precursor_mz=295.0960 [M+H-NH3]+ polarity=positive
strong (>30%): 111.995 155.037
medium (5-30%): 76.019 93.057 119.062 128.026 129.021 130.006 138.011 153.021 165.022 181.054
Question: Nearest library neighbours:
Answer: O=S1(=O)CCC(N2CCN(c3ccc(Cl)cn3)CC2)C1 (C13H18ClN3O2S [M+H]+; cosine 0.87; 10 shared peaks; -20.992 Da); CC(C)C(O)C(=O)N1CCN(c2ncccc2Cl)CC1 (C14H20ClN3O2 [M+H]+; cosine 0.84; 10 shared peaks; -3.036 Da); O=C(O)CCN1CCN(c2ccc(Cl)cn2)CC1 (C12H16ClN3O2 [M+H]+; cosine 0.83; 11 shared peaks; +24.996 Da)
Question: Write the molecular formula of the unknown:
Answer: C13H18ClN5O2
Question: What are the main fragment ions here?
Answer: 155.037 C7H8ClN2+, 111.995 C5H3ClN+, 76.019 C5H2N+
Question: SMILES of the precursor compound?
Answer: NC(=O)NC(=O)CCN1CCN(c2cc(Cl)ccn2)CC1
Question: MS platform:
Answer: Bruker timsTOF Pro 2
Question: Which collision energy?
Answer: 60 eV
Question: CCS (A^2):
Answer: 170.0
